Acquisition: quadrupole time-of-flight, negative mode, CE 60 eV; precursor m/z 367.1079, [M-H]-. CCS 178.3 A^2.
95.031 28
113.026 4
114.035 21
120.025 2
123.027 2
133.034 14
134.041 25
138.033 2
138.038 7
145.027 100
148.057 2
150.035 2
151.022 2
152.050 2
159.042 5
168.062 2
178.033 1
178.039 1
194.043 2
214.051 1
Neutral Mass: 368.1148
Formula: C18H16F4N2O2
Fragments: 145.027 C7H4F3-, 134.041 C8H5FN-, 95.031 C6H4F-
Smiles: CN(Cc1ccc(C(F)(F)F)cc1)C(=O)CNC(=O)c1ccc(F)cc1
